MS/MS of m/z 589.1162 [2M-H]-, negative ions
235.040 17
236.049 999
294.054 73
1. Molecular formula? C14H14ClNO4
2. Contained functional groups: carboxylic acid; amide; benzene ring; aryl chloride
3. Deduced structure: O=C(O)COc1ccc(NC(=O)C2CC=CC2)cc1Cl
4. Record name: 2-[2-chloro-4-(cyclopent-3-ene-1-amido)phenoxy]acetic acid
5. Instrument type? Bruker timsTOF Pro 2
6. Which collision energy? 40 eV
7. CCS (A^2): 230.2
